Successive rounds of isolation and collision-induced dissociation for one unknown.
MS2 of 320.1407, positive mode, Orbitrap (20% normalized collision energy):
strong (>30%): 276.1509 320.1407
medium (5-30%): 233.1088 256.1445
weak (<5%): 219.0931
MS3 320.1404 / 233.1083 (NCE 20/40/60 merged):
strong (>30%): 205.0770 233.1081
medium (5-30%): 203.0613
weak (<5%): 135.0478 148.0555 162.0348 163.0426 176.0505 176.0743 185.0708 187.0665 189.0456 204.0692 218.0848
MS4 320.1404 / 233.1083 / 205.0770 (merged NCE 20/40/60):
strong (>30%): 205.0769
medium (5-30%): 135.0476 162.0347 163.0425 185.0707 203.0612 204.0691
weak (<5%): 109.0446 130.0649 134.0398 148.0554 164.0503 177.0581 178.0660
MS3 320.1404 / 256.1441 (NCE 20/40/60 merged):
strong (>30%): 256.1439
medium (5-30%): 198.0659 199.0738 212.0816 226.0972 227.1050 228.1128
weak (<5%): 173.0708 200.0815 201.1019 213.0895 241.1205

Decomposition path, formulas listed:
C16H19FN3O3+, minus C3H5NO2 gives C13H14FN2O+, minus C2H4 gives C11H10FN2O+
C16H19FN3O3+, minus CHFO2 gives C15H18N3O+
ADDUCT: [M+H]+
FORMULA: C16H18FN3O3
SMILES: CCn1cc(C(=O)O)c(=O)c2cc(F)c(N3CCNCC3)cc21
NAME: norfloxacin
